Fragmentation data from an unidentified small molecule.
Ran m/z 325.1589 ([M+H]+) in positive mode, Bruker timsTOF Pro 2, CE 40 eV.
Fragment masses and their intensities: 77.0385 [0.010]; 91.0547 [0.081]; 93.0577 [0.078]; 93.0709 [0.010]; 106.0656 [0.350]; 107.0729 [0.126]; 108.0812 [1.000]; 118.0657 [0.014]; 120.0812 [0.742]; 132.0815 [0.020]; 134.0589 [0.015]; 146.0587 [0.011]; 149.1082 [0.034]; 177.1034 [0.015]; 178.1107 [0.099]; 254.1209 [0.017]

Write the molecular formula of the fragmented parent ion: C16H25N2O3S+
Formula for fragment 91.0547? C7H7+
From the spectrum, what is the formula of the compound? C16H24N2O3S
Which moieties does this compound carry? amide; secondary amine; benzene ring
Predicted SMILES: CNCC(=O)Nc1cccc(CS(=O)(=O)C2CCCCC2)c1
